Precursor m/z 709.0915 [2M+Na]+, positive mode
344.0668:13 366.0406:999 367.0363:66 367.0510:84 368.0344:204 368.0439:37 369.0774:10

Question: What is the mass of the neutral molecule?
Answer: 343.0506
Question: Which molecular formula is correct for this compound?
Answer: C12H14ClN5O3S
Question: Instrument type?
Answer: Bruker timsTOF Pro 2
Question: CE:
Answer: 20 eV
Question: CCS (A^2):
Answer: 241.4
